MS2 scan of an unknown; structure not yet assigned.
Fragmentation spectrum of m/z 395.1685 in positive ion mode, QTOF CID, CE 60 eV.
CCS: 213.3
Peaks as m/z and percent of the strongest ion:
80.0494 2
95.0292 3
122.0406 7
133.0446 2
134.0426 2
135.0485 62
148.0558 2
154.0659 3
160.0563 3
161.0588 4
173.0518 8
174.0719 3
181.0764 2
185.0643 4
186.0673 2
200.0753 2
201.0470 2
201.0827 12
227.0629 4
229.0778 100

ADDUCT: [M+H]+
NEUTRAL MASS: 394.1605
PRECURSOR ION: C22H21F2N4O+
FRAGMENTS: 229.0778 C13H10FN2O+; 227.0629 C13H8FN2O+; 201.0827 C12H10FN2+; 122.0406 C7H5FN+; 95.0292 C6H4F+
FORMULA: C22H20F2N4O
RDBE: 14
GROUPS: amide; secondary amine; benzene ring; pyrazole; aryl fluoride
SMILES: O=C(Nc1ccc2c(c1F)CCNC2)c1nn(-c2ccccc2F)c2c1CCC2
